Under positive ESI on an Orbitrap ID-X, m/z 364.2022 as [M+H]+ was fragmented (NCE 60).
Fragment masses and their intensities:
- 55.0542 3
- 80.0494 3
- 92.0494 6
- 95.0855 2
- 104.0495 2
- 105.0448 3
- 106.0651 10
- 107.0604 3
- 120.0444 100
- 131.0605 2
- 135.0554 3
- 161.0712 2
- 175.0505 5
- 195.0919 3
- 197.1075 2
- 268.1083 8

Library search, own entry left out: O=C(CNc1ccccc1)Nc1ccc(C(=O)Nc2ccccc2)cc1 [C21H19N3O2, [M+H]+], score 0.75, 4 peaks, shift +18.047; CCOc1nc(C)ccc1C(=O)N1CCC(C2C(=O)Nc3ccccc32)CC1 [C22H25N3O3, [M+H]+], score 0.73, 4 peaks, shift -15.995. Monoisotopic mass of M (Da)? 363.1947. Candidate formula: C22H25N3O2. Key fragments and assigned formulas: 268.1083 C15H14N3O2+; 175.0505 C9H7N2O2+; 120.0444 C7H6NO+; 106.0651 C7H8N+; 92.0494 C6H6N+. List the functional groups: lactam, benzene ring, pyridine, piperazine. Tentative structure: O=C1C(c2cccnc2)N(CC2CCCCC2)C(=O)CN1c1ccccc1. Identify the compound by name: 4-(CYCLOHEXYLMETHYL)-1-PHENYL-3-(PYRIDIN-3-YL)PIPERAZINE-2,5-DIONE.
